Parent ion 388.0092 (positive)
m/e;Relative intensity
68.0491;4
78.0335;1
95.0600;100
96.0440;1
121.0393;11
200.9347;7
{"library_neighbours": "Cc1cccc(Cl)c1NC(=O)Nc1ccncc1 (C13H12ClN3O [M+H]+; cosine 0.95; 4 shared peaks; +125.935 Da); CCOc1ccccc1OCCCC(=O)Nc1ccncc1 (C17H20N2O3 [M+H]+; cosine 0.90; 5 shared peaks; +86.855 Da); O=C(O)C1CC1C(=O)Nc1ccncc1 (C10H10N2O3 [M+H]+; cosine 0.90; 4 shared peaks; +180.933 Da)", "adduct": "[M+H]+", "neutral_mass": "387.0019", "formula": "C17H11BrFN3O2", "fragments": "200.9347 C7H3BrFO+, 121.0393 C6H5N2O+, 95.0600 C5H7N2+", "class": "Organic oxygen compounds > Organooxygen compounds > Carbonyl compounds", "groups": "amide, ketone, benzene ring, pyridine, aryl fluoride, aryl bromide", "smiles": "O=C(c1c[nH]c(C(=O)Nc2cccnc2)c1)c1c(F)cccc1Br", "name": "ERK5-IN-2", "instrument": "Orbitrap ID-X", "collision_energy": "60% (normalized)"}
